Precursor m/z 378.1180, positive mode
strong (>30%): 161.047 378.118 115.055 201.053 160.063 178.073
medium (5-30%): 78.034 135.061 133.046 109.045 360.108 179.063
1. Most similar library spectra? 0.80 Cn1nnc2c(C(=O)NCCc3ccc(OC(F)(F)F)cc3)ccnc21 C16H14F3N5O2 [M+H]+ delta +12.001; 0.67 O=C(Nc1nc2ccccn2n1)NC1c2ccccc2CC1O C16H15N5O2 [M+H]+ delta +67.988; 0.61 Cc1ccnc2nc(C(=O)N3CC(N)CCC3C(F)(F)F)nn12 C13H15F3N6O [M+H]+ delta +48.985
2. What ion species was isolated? [M+H]+
3. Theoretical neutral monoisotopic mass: 377.1100
4. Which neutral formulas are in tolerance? C12H20FN7O2S2 (+0.9 ppm), C17H14F3N5O2 (+2.0 ppm), C17H22F3NOS2 (+3.3 ppm); 120 CHNOPSFCl formulas within 10 ppm
5. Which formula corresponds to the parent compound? C17H14F3N5O2
6. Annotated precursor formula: C17H15F3N5O2+
7. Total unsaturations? 12
8. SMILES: Cn1nnc2c(C(=O)NC3(c4ccc(OC(F)(F)F)cc4)CC3)ccnc21
9. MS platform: Bruker timsTOF Pro 2
10. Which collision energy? 20/40/60 eV combined
11. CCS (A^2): 189.5
